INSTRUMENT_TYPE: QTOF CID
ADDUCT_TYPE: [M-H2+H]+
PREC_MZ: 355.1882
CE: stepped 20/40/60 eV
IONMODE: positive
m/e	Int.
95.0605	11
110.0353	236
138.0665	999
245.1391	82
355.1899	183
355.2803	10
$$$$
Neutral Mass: 356.1961
Formula: C18H24N6O2
Fragments: 245.1391 C13H17N4O+, 138.0665 C6H8N3O+, 110.0353 C4H4N3O+
Smiles: c1(C23CCCC2CN(C(=O)c2nn(CC)nc2C)C3)nnc(C2CC2)o1
